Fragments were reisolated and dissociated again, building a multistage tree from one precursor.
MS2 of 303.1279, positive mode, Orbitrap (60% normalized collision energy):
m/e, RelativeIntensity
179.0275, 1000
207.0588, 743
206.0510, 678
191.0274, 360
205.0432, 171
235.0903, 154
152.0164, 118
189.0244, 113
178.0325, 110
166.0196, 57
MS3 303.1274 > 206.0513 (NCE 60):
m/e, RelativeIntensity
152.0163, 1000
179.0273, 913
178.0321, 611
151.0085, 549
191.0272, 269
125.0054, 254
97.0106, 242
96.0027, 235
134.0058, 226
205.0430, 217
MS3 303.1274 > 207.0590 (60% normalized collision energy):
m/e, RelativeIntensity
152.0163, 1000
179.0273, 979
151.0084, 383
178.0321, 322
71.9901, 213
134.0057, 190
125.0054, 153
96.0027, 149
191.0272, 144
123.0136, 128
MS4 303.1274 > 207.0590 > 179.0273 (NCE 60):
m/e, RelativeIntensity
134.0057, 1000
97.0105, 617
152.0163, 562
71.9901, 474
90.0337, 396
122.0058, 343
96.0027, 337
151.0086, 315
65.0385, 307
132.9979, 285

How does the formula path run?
C15H19N4OS+ -(C5H9N2)-> C10H10N2OS+
C15H19N4OS+ -(C5H8N2)-> C10H11N2OS+ -(C2H4)-> C8H7N2OS+
adduct	[M+H]+
formula	C15H18N4OS
smiles	CCOc1cccc2sc(NCCCn3ccnc3)nc12
name	N-(3-(1H-imidazol-1-yl)propyl)-4-ethoxybenzo[d]thiazol-2-amine
